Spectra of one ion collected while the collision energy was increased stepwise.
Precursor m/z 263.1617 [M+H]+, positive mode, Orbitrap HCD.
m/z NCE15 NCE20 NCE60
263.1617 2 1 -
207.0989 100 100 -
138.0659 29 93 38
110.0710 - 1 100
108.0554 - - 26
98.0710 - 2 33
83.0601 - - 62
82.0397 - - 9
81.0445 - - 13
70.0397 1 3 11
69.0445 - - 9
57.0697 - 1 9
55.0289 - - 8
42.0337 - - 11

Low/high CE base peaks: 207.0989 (C8H11N6O+) / 110.0710 (C5H8N3+).
1. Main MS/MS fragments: 207.0989 C8H11N6O+; 138.0659 C6H8N3O+; 110.0710 C5H8N3+; 108.0554 C5H6N3+; 98.0710 C4H8N3+; 83.0601 C4H7N2+; 81.0445 C4H5N2+; 70.0397 C2H4N3+
2. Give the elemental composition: C12H18N6O
3. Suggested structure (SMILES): Cc1cc(NC(=O)Cn2cncn2)n(C(C)(C)C)n1
